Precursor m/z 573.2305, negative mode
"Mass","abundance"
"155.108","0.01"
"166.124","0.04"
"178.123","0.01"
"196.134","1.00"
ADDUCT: [2M-H]-
NEUTRAL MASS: 287.1191
FORMULA: C13H21NO4S
NAME: 3-[3-(oxan-2-yl)propanamido]thiolane-3-carboxylic acid
SMILES: O=C(CCC1CCCCO1)NC1(C(=O)O)CCSC1
INSTRUMENT: Bruker timsTOF Pro 2
COLLISION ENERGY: 60 eV
CCS: 233.6
